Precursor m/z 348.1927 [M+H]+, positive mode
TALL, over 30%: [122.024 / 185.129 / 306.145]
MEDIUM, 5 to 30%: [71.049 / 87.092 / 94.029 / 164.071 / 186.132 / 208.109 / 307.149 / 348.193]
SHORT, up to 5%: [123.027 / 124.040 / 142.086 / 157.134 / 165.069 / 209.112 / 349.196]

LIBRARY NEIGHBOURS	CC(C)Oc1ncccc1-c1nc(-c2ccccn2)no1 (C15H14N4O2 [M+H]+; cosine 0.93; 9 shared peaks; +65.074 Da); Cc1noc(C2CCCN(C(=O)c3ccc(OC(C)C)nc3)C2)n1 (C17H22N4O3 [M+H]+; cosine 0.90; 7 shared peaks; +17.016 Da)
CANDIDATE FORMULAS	C18H31ClFNS (+1.3 ppm), C9H27FN7O4P (+2.3 ppm), C18H25N3O4 (+2.6 ppm); 35 CHNOPSFCl formulas within 10 ppm
FORMULA	C18H25N3O4
GROUPS	amide, pyridine, piperazine
SMILES	O(c1ccc(C(=O)N2CCN(C(=O)C3CCCO3)CC2)cn1)C(C)C
INSTRUMENT	Bruker timsTOF Pro 2
COLLISION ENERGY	20/40/60 eV combined
CCS	186.4
